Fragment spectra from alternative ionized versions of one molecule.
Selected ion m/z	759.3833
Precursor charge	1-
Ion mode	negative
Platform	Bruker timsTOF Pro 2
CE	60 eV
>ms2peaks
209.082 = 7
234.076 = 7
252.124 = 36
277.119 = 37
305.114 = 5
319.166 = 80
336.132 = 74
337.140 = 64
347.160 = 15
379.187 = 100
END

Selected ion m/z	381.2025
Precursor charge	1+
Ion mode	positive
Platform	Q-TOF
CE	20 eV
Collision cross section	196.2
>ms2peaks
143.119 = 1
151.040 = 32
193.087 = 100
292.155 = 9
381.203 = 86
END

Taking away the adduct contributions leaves 380.1953 from 759.3833 as [2M-H]-; 380.1952 from 381.2025 as [M+H]+.
{"formula": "C19H28N2O6", "fragments": "from the [2M-H]- precursor, 379.187 C19H27N2O6-; 337.140 C16H21N2O6-; 319.166 C17H23N2O4-; 277.119 C14H17N2O4-; 252.124 C13H18NO4-", "smiles": "COc1cc(C(=O)N2CCOC(CN(C)CC(=O)O)C2)ccc1OC(C)C"}
